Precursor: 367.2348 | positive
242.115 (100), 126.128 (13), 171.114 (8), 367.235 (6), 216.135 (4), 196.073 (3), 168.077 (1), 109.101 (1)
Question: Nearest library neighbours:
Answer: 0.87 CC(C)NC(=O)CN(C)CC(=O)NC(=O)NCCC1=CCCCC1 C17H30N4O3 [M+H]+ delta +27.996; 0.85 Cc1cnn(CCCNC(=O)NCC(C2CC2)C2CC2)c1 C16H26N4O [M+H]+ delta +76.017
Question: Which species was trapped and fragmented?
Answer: [M+H]+
Question: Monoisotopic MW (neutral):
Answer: 366.2267
Question: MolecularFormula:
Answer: C18H30N4O4
Question: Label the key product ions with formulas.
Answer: 242.115 C10H16N3O4+, 171.114 C8H15N2O2+, 126.128 C8H16N+
Question: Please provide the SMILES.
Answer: CCOC(=O)N1CCN(CC(=O)NC(=O)NCCC2=CCCCC2)CC1
Question: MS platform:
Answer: Bruker timsTOF Pro 2
Question: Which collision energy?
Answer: 20 eV
Question: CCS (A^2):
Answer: 201.4
